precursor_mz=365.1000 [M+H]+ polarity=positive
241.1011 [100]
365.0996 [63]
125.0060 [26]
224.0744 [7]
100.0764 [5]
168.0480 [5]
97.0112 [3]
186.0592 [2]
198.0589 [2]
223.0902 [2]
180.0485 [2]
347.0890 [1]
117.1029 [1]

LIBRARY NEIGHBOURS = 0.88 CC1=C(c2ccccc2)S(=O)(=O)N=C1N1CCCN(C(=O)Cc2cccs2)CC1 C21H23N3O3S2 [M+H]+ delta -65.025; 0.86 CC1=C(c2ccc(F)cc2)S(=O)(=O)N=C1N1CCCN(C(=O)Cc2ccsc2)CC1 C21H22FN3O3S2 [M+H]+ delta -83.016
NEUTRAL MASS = 364.0915
FORMULA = C17H20N2O3S2
FRAGMENTS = 241.1011 C11H17N2O2S+, 224.0744 C11H14NO2S+, 168.0480 C8H10NOS+, 125.0060 C6H5OS+, 100.0764 C5H10NO+
SMILES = O=C(Cc1cccs1)NCC1CN(C(=O)Cc2cccs2)CCO1
INSTRUMENT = Bruker timsTOF Pro 2
COLLISION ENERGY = 20 eV
CCS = 182.8
